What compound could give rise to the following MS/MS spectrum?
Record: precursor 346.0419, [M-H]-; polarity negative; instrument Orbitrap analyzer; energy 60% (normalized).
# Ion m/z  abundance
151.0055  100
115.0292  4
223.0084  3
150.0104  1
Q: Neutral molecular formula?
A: C16H14ClN3O2S
Q: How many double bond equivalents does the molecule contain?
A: 11
Q: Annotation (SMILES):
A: O=C(Cc1csc(Nc2cccc(Cl)c2)n1)NCc1ccco1
